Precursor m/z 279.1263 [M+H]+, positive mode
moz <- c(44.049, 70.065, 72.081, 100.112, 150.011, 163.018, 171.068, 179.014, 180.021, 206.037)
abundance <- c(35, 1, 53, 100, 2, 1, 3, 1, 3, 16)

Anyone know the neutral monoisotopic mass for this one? 278.1186. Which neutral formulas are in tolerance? C10H16F2N4O3 (-0.1 ppm), C8H18F4N4S (+0.7 ppm), C12H22O5S (+0.8 ppm), C15H19ClN2O (+1.6 ppm); 11 CHNOPSFCl formulas within 5 ppm. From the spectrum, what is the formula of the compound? C15H19ClN2O. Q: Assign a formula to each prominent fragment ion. 206.037 C11H9ClNO+, 180.021 C9H7ClNO+, 100.112 C6H14N+, 72.081 C4H10N+, 44.049 C2H6N+. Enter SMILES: CCN(CC)CCOc1ccc(Cl)c2cccnc12. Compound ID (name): 2-((5-Chloroquinolin-8-yl)oxy)-N,N-diethylethan-1-amine. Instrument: Orbitrap ID-X. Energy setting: NCE 60%.
